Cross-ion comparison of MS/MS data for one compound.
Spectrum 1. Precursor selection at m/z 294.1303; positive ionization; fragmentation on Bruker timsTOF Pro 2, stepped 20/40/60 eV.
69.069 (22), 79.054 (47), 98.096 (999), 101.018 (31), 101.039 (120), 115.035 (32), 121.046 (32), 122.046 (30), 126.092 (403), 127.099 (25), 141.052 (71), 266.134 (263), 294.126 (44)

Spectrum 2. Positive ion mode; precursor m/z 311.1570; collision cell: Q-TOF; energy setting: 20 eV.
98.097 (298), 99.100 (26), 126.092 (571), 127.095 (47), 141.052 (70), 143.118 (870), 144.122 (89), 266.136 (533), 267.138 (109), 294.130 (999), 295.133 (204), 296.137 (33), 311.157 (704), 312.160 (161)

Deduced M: 310.1496 from 294.1303 as [M+H-NH3]+; 310.1497 from 311.1570 as [M+H]+.
Question: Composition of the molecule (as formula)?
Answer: C16H20F2N2O2
Question: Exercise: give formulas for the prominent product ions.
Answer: from the [M+H-NH3]+ precursor, 266.134 C15H18F2NO+, 141.052 C8H7F2+, 126.092 C7H12NO+, 101.039 C8H5+, 98.096 C6H12N+
Question: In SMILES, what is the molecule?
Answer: CC1CCC(C(N)=O)CN1C(=O)CCc1cccc(F)c1F
